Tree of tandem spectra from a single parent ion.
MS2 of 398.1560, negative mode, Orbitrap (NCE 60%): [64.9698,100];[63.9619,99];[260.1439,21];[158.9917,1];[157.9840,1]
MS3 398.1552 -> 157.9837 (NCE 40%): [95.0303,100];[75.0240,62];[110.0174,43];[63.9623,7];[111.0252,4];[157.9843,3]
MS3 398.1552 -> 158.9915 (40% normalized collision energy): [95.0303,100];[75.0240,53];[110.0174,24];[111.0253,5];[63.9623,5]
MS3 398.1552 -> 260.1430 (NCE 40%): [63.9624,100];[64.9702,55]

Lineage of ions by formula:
C18H25FN3O4S- -(C7H3FO2)-> C11H22N3O2S-
Question: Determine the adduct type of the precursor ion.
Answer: [M-H]-
Question: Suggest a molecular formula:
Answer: C18H26FN3O4S
Question: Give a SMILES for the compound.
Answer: CN1CCCCC1CN1CCN(S(=O)(=O)c2cc(F)cc(C(=O)O)c2)CC1
